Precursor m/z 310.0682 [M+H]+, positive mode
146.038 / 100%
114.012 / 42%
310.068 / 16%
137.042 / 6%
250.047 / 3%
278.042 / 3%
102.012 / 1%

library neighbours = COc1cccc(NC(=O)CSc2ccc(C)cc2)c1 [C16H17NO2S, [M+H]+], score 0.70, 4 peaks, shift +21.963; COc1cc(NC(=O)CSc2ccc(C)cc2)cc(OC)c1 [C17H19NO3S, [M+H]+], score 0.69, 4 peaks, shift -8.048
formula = C13H15N3O2S2
fragments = 250.047 C11H12N3S2+, 146.038 C4H8N3OS+, 137.042 C8H9S+, 114.012 C3H4N3S+
groups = amide; methoxy; thioether; benzene ring
smiles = c1cc(C)ccc1SCC(=O)Nc1nnc(COC)s1
instrument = Orbitrap ID-X
collision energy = NCE 20%
